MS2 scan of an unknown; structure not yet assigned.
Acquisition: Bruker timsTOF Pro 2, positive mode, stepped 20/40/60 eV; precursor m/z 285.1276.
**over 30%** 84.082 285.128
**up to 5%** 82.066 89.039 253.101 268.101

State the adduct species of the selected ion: [M+H]+
From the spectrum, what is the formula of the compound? C13H20N2O3S
Proper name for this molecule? 3-(methoxymethyl)-N-[(3S)-piperidin-3-yl]benzene-1-sulfonamide
Canonical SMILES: COCc1cccc(S(=O)(=O)NC2CCCNC2)c1
